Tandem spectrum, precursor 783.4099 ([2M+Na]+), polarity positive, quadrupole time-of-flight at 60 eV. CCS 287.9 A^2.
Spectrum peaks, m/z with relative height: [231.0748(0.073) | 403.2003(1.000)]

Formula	C23H28N2O3
Smiles	O=C(c1coc(C2CCOCC2)n1)N1CC2(CCCCC2)C1c1ccccc1
